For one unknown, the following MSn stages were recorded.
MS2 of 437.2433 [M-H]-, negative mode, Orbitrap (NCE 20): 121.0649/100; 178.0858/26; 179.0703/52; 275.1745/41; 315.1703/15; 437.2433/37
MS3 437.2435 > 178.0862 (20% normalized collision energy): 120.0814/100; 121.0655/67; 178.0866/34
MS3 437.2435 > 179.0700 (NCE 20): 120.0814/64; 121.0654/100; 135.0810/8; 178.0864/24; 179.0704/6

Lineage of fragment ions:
C26H33N2O4- -(C16H21NO2)-> C10H12NO2-
FORMULA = C26H34N2O4
SMILES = Cc1ccc(C)c(OCC(=O)NC2CCCCC2NC(=O)COc2cc(C)ccc2C)c1
